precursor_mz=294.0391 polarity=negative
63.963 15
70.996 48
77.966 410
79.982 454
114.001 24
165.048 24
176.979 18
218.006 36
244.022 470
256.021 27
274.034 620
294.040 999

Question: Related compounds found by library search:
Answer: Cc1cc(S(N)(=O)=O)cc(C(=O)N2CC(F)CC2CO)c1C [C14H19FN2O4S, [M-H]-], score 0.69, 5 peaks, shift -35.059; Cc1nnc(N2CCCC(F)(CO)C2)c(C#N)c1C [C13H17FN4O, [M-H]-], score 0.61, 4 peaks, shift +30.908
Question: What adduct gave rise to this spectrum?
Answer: [M-H]-
Question: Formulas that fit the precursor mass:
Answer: C9H14FN3O3S2 (+1.1 ppm), C14H11F2NO2S (-5.0 ppm), C12H5F4N5 (-5.9 ppm), C7H11F2N7S2 (-7.3 ppm), C10H15Cl2N3O3 (-9.1 ppm); 59 CHNOPSFCl formulas within 10 ppm
Question: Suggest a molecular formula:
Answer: C9H14FN3O3S2
Question: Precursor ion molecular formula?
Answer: C9H13FN3O3S2-
Question: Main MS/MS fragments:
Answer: 274.034 C9H12N3O3S2-; 244.022 C8H10N3O2S2-; 218.006 C6H8N3O2S2-; 79.982 H2NO2S-; 77.966 NO2S-
Question: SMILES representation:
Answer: C1(CO)CC(F)CN1c1nc(C)c(S(N)(=O)=O)s1
Question: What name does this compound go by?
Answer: 2-[(2S,4S)-4-fluoro-2-(hydroxymethyl)pyrrolidin-1-yl]-4-methyl-1,3-thiazole-5-sulfonamide
Question: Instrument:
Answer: Bruker timsTOF Pro 2
Question: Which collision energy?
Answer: 20/40/60 eV combined
Question: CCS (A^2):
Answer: 165.9
